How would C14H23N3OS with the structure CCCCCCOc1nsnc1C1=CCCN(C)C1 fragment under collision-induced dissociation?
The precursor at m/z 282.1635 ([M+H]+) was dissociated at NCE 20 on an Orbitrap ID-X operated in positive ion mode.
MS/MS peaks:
(44.0496,33)
(198.0698,3)
(282.1638,100)
